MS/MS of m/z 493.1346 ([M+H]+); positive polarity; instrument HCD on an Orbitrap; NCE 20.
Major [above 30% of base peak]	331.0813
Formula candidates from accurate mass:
C23H24O12 (+1.1 ppm), C23H23F3N4OS2 (+1.6 ppm), C21H20F3N6O3P (-2.7 ppm), C16H28Cl2F2N6O3S (-3.1 ppm), C22H25N2O9P (-5.0 ppm); 235 CHNOPSFCl formulas within 5 ppm
Empirical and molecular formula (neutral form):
C23H24O12
Is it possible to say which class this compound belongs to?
Flavonoid glycosides
Predicted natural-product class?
Shikimates and Phenylpropanoids > Flavonoids > Flavones
Annotation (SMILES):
COc1cc(-c2cc(=O)c3c(O)c(OC)c(OC4OC(CO)C(O)C(O)C4O)cc3o2)ccc1O
Identify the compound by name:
jaceoside
Known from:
Centaurea virgata, Centaurea kilaea and 2 more
